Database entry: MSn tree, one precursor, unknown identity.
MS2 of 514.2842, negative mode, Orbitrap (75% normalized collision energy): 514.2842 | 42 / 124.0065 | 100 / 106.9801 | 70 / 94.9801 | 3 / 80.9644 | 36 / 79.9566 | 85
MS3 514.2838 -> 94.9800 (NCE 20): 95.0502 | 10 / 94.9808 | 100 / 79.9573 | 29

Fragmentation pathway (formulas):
C26H44NO7S- -(C25H41NO4)-> CH3O3S-
Give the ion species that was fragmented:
[M-H]-
What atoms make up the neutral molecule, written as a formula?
C26H45NO7S
Chemical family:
Lipids and lipid-like molecules / Steroids and steroid derivatives
Predicted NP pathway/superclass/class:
Terpenoids; Steroids; Cholane steroids
Compound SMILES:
CC(CCC(=O)NCCS(=O)(=O)O)C1CCC2C3C(O)CC4CC(O)CCC4(C)C3CC(O)C12C
Compound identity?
Taurocholic acid
Which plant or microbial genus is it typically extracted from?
Homo
